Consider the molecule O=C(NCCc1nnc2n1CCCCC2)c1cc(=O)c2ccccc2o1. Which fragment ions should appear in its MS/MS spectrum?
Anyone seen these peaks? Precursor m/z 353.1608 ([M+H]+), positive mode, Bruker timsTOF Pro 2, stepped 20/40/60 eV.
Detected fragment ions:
```text
353.162 , 100 [C19H21N4O3+]
164.119 , 74 [C9H14N3+]
122.072 , 14 [C6H8N3+]
109.064 , 7
108.056 , 5 [C5H6N3+]
207.126 , 4 [C10H15N4O+]
```
